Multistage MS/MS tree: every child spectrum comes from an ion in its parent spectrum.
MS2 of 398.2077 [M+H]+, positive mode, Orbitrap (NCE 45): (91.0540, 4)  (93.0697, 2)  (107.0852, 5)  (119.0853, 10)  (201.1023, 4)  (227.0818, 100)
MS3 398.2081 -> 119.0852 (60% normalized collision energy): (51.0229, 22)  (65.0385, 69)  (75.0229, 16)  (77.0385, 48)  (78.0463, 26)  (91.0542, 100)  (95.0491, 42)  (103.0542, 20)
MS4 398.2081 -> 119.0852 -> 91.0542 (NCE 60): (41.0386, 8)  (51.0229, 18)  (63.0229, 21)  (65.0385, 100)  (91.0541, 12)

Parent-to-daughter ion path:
C22H28N3O4+ -(C13H17N3O4)-> C9H11+ -(C2H4)-> C7H7+
MolecularFormula:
C22H27N3O4
Deduced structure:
Cc1cc(Oc2ccncc2)ccc1NC(=O)NCC12CCC(CO)(CC1)OC2
